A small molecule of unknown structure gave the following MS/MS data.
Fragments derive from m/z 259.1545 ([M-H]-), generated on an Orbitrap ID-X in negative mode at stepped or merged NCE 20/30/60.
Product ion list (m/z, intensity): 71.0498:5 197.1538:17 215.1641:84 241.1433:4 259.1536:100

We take [M-H]-, so the intact neutral weighs 259.1545 + 1.0073 = 260.1618 Da.
There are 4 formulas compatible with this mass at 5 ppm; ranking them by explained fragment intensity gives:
C13H24O5 -2.3 ppm, 100%
C14H25FOS +2.9 ppm, 4%
C7H17FN10 -1.5 ppm, 0%
Evidence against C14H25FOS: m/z 215.1641 is matched only by C12H23O3- from C13H24O5.
We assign C13H24O5, which fits the MS/MS peaks best (-2.3 ppm; RDBE = 2).
Assign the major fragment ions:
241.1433 C13H21O4-, loss of water (H2O)
215.1641 C12H23O3-, loss of carbon dioxide (CO2)
197.1538 C12H21O2-, loss of CH2O3
71.0498 C4H7O-, loss of C9H16O4
The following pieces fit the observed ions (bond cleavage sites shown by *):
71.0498 *CCC(C)O
Assigned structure CC(O)CCCCCCC(CCC(=O)O)C(=O)O; molecular formula C13H24O5.
